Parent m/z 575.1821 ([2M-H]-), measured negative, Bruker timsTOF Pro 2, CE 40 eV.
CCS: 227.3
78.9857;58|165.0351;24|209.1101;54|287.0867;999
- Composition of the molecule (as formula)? C12H17FN2O3S
- Which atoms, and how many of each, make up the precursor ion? C24H33F2N4O6S2-
- Molecular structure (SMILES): CC(NS(C)(=O)=O)C(=O)NCCc1ccc(F)cc1
